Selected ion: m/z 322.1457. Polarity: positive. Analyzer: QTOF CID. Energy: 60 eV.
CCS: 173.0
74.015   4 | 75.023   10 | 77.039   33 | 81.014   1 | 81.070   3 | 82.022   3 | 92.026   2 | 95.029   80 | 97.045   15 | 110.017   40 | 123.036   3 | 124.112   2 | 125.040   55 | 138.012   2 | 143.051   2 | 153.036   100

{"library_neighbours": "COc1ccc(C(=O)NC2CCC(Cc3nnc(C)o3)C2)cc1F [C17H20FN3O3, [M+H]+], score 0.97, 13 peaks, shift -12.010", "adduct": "[M+H]+", "formula": "C17H20FNO4", "smiles": "COc1ccc(C(=O)N2C(C(=O)O)CC3CCCCC32)cc1F", "name": "1-(3-fluoro-4-methoxybenzoyl)-octahydro-1H-indole-2-carboxylic acid"}
